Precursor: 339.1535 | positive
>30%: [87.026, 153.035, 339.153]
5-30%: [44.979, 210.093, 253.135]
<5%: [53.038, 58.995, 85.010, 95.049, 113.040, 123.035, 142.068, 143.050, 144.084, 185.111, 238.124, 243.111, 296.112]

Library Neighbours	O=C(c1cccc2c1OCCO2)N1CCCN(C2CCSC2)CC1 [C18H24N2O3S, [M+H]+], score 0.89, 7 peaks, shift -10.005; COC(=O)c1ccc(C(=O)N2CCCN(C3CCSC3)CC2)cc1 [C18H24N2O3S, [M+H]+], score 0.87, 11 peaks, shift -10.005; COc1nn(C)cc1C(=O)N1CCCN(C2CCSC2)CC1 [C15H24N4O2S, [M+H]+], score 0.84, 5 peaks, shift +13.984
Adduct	[M+H]+
Formula	C17H23FN2O2S
Precursor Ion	C17H24FN2O2S+
Smiles	COc1ccc(C(=O)N2CCCN(C3CCSC3)CC2)cc1F
Instrument	Orbitrap ID-X
Collision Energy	stepped or merged NCE 20/30/60
